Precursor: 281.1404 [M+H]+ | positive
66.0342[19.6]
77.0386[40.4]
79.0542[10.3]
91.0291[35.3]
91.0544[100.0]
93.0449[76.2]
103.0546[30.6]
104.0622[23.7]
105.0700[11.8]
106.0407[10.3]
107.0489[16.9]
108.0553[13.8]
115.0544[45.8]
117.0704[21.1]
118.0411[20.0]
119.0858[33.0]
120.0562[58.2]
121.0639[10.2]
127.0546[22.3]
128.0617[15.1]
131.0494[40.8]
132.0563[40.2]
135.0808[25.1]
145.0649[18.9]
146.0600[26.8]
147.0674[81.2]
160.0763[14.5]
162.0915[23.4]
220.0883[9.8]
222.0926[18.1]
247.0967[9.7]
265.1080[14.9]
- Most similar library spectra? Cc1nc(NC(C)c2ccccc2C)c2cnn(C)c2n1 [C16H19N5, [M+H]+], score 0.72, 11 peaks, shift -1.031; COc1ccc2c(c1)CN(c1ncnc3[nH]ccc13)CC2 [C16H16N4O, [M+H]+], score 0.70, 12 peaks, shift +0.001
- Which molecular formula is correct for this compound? C16H16N4O
- Calc. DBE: 11
- Report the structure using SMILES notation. Cc1cnc(N2CCc3cc(O)c(C)cc3C2)c(C#N)n1
- MS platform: Bruker timsTOF Pro 2
- Collision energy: 60 eV
- CCS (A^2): 173.2
